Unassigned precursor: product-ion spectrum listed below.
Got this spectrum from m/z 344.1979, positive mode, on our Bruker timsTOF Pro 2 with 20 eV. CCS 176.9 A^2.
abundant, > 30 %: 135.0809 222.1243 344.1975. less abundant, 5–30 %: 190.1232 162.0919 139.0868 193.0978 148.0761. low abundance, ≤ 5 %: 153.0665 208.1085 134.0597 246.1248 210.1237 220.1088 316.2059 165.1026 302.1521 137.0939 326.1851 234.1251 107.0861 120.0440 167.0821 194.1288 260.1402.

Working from [M+H]+: M = 344.1979 - 1.0073 = 343.1906 Da.
Candidates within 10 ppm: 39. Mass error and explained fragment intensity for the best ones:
C19H25N3O3 +3.0 ppm, 96%
C14H26ClN7O +5.5 ppm, 96%
C13H26N7O2P +6.0 ppm, 97%
Coverage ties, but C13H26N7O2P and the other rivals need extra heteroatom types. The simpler C19H25N3O3 is right (+3.0 ppm; RDBE 9).
Key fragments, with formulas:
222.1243 C11H16N3O2+, loss of C8H10O
193.0978 C10H13N2O2+, loss of C9H13NO
190.1232 C12H16NO+, loss of C7H10N2O2
162.0919 C10H12NO+, loss of C9H14N2O2
135.0809 C9H11O+, loss of C10H15N3O2
Which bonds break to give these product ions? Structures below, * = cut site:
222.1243 *CN(Cc1cc(=O)n(C)c(=O)n1C)C1CC1
190.1232 *N(Cc1ccc(C2CC2C)o1)C1CC1
162.0919 *CN(*)Cc1ccc(C2CC2C)o1
135.0809 *Cc1ccc(C2CC2C)o1
Best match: CC1CC1c1ccc(CN(Cc2cc(=O)n(C)c(=O)n2C)C2CC2)o1 [C19H25N3O3]
